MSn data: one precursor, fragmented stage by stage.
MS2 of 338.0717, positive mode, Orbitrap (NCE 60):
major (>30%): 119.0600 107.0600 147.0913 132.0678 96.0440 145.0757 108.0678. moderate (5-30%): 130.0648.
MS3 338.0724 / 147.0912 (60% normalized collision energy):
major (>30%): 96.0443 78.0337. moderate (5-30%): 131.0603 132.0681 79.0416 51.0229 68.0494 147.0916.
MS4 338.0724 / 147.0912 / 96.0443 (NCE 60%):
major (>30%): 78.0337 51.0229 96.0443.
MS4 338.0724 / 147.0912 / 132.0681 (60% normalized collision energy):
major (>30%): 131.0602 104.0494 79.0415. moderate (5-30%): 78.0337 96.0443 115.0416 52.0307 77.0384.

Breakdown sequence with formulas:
C15H17ClN3O2S+, minus C6H6ClNO2S gives C9H11N2+, minus CH3 gives C8H8N2+
The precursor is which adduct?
[M+H]+
What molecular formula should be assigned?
C15H16ClN3O2S
Output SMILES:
O=S(=O)(NC1CCN(c2ccccn2)C1)c1cccc(Cl)c1
